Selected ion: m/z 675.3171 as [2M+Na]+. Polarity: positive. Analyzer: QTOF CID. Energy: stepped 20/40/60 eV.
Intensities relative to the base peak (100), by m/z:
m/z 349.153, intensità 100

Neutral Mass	326.1630
Formula	C19H22N2O3
Fragments	349.153 C19H22N2NaO3+
